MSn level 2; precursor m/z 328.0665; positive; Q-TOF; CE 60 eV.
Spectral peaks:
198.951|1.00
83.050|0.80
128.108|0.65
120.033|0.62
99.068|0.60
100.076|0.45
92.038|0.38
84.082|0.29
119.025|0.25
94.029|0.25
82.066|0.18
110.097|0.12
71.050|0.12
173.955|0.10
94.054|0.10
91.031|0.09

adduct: [M+H]+
formula: C13H18BrN3O2
smiles: C1COC(CN(CC)C(=O)Nc2ccncc2Br)C1
name: 1-(3-bromopyridin-4-yl)-3-ethyl-3-[(oxolan-2-yl)methyl]urea
